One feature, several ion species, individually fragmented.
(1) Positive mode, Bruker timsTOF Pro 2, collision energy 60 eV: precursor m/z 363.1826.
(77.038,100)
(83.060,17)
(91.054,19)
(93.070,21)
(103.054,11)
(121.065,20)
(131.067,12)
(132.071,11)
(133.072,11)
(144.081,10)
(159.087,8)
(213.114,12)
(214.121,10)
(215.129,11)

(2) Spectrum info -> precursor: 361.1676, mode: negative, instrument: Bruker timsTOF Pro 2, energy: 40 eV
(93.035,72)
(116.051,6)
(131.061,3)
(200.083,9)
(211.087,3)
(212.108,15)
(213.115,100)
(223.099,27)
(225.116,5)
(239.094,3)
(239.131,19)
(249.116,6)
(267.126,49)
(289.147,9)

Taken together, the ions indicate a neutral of 362.1753 from 363.1826 as [M+H]+, 362.1749 from 361.1676 as [M-H]-.
Elemental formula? C21H22N4O2. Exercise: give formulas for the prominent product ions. from the [M+H]+ precursor, 213.114 C12H13N4+; 121.065 C8H9O+; 93.070 C7H9+; 91.054 C7H7+; 77.038 C6H5+. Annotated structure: Cc1ccc(NC(=O)C(C)Oc2ccccc2)c(-c2nc(C3CC3)n[nH]2)c1.
